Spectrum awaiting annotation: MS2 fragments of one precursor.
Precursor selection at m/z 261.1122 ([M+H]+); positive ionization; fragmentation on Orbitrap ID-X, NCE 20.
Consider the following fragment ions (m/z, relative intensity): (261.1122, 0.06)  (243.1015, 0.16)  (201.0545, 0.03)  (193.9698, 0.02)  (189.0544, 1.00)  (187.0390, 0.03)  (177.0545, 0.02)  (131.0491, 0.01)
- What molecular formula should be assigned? C15H16O4
- Detected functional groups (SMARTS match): ketone; methoxy; benzene ring
- Structure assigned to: Isomeranzin
- Any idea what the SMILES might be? COc1ccc2ccc(=O)oc2c1CC(=O)C(C)C
- What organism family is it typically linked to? Rutaceae
